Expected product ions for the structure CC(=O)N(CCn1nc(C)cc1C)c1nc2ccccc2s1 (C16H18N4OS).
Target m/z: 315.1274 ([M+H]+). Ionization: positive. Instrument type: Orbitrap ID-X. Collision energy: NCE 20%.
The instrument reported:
high (30-100%)	219.059 [C11H11N2OS+] / 273.117 [C14H17N4S+] / 315.127 [C16H19N4OS+]
mid (5-30%)	177.048 [C9H9N2S+]
